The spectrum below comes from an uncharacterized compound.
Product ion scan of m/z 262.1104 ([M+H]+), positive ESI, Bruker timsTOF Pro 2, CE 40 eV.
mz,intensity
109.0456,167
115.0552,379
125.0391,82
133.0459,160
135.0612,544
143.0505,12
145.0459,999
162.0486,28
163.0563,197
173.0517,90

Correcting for [M+H]+, the parent compound comes out at 262.1104 - 1.0073 = 261.1031 Da.
With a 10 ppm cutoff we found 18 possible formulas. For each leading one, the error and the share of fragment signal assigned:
C12H12FN5O +2.1 ppm, 100%
C9H13F2N5O2 -2.3 ppm, 80%
C7H12F5N5 +7.0 ppm, 41%
Selected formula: C12H12FN5O (error +2.1 ppm, RDBE 9).
Key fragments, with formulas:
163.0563 C10H8FO+, loss of C2H5N5
145.0459 C10H6F+, loss of C2H7N5O
135.0612 C9H8F+, loss of C3H5N5O
133.0459 C9H6F+, loss of C3H7N5O
109.0456 C7H6F+, loss of C5H7N5O; fluorobenzyl
Explained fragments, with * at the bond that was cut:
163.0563 *C(=O)C1CC1c1ccc(F)cc1
135.0612 *C1CC1c1ccc(F)cc1
133.0459 *C1CC1c1ccc(F)cc1
109.0456 *C(*)c1ccc(F)cc1
Answer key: (1R,2R)-2-(4-fluorophenyl)-N-[(1H-1,2,3,4-tetrazol-5-yl)methyl]cyclopropane-1-carboxamide (C12H12FN5O); SMILES O=C(NCc1nnn[nH]1)C1CC1c1ccc(F)cc1
